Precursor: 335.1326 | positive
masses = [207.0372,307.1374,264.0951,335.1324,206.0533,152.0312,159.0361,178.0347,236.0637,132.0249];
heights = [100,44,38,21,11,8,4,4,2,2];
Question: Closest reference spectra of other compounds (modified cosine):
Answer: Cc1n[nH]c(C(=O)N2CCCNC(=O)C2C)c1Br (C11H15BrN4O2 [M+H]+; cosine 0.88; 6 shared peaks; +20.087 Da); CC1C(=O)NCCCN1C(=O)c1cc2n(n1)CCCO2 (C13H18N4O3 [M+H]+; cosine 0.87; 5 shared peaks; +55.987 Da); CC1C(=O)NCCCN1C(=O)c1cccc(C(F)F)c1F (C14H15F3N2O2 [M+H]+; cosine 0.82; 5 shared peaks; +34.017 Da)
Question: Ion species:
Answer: [M+H]+
Question: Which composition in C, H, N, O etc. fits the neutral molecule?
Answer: C16H16F2N4O2
Question: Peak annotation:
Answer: 307.1374 C15H17F2N4O+; 264.0951 C13H12F2N3O+; 207.0372 C10H5F2N2O+; 206.0533 C10H6F2N3+; 178.0347 C9H4F2N2+
Question: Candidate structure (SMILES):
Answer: CC1C(=O)NCCCN1C(=O)c1ccn(-c2cc(F)cc(F)c2)n1
Question: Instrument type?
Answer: Bruker timsTOF Pro 2
Question: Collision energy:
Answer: 20/40/60 eV combined
Question: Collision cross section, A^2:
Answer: 174.7
